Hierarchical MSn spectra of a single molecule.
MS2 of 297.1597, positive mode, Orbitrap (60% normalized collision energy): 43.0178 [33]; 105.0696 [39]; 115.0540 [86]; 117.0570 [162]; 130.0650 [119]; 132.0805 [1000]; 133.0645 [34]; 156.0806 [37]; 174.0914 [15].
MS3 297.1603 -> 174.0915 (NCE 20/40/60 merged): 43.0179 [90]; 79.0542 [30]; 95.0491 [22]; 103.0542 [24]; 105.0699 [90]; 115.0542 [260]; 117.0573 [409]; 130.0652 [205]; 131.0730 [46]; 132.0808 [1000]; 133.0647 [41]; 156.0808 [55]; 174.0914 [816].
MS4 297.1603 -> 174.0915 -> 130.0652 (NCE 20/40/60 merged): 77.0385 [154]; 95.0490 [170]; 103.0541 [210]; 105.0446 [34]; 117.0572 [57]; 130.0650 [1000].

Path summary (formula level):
C18H21N2O2+ -(C7H9NO)-> C11H12NO+ -(C2H4O)-> C9H8N+
Precursor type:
[M+H]+
Chemical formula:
C18H20N2O2
Output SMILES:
c12ccccc1N(C(C)=O)CCC2NCc1cccc(O)c1
